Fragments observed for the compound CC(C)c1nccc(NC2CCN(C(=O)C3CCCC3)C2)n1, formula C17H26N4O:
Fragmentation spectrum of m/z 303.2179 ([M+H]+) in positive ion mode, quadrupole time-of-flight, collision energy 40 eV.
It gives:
69.0699 = 0.21 "C5H9+"; 70.0650 = 0.21 "C4H8N+"; 123.0794 = 0.09 "C8H11O+"; 138.1030 = 1.00 "C7H12N3+"; 166.1233 = 0.73 "C10H16NO+"; 190.1337 = 0.18 "C11H16N3+"; 207.1610 = 0.49 "C11H19N4+"; 303.2185 = 0.34 "C17H27N4O+"
